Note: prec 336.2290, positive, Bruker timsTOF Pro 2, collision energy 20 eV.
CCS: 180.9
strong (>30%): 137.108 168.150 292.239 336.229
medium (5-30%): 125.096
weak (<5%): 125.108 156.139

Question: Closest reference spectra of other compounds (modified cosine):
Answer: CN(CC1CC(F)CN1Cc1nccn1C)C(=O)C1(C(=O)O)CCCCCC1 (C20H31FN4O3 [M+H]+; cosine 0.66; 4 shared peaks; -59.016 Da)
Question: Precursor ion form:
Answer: [M+H]+
Question: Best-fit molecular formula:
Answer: C18H29N3O3
Question: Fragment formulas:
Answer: 292.239 C17H30N3O+, 168.150 C9H18N3+, 156.139 C9H18NO+, 137.108 C8H13N2+, 125.096 C8H13O+
Question: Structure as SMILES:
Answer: CCn1nc(C)c(CN(C)C(=O)C2(C(=O)O)C(C)(C)C2(C)C)c1C
